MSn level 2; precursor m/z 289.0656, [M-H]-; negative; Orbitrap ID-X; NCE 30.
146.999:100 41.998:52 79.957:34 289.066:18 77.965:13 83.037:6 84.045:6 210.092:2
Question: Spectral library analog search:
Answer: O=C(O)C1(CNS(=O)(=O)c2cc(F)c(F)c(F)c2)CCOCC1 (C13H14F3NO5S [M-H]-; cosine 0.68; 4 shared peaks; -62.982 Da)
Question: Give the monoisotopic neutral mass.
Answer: 290.0725
Question: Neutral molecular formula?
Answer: C14H14N2O3S
Question: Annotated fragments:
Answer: 146.999 C4H5NO3S-, 83.037 C4H5NO-, 79.957 O3S-, 77.965 NO2S-, 41.998 CNO-
Question: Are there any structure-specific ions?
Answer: 41.998 = cyanate
Question: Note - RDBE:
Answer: 9
Question: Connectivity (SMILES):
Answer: O=C(NS(=O)(=O)Cc1cccc2cccnc12)C1CC1
